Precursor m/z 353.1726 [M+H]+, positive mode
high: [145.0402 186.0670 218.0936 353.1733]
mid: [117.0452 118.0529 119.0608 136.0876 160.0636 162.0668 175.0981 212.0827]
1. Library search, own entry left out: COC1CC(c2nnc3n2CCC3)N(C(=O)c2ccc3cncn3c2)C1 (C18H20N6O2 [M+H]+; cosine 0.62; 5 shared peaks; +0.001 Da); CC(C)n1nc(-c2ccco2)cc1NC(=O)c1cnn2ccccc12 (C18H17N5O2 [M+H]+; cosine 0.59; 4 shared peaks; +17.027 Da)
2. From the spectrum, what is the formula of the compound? C18H20N6O2
3. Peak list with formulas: 218.0936 C11H12N3O2+; 186.0670 C10H8N3O+; 162.0668 C8H8N3O+; 145.0402 C8H5N2O+; 136.0876 C7H10N3+; 119.0608 C7H7N2+; 118.0529 C7H6N2+; 117.0452 C7H5N2+
4. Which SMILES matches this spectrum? c1cnc2cccc(C(=O)N3CC(OC)CC3c3nc(C4CC4)n[nH]3)n12
5. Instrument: Bruker timsTOF Pro 2
6. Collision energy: 40 eV
7. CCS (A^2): 182.7
